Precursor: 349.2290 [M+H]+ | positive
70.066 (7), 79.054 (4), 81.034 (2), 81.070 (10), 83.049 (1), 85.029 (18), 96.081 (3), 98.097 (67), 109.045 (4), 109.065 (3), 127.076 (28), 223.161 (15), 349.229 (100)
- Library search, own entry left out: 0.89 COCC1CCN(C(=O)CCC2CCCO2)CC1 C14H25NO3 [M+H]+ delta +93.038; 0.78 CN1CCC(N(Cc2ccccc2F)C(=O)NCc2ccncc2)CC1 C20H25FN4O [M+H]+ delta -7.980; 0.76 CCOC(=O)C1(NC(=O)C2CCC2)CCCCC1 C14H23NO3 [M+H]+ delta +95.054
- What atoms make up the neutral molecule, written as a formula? C20H29FN2O2
- Precursor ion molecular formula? C20H30FN2O2+
- Fragment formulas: 223.161 C13H20FN2+, 127.076 C7H11O2+, 109.045 C7H6F+, 98.097 C6H12N+, 85.029 C4H5O2+, 81.070 C6H9+, 79.054 C6H7+, 70.066 C4H8N+
- Structure, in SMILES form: CN1CCC(N(Cc2ccccc2F)C(=O)CCC2CCCO2)CC1
- Instrument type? Bruker timsTOF Pro 2
- Collision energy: 20/40/60 eV combined
- Collision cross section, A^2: 181.8
